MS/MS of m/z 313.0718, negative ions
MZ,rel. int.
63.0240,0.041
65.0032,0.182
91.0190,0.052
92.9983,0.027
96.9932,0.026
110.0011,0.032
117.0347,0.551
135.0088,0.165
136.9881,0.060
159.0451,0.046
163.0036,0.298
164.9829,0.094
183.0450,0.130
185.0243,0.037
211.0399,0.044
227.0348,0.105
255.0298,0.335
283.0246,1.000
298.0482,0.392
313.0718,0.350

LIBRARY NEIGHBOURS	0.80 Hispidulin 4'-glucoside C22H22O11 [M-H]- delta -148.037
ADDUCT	[M-H]-
FORMULA	C17H14O6
PRECURSOR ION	C17H13O6-
NEUTRAL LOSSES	CH3 (a methyl radical) to 298.0482
CLASS	Phenylpropanoids and polyketides > Flavonoids
NP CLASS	Shikimates and Phenylpropanoids; Flavonoids; Flavones
SMILES	COc1ccc(-c2cc(=O)c3c(O)c(OC)c(O)cc3o2)cc1
NAME	Pectolinarigenin
MAIN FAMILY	Asteraceae
INSTRUMENT	Orbitrap ID-X, MSn scans merged into one pseudo-MS2
COLLISION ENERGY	merged NCE 20/30/40/60
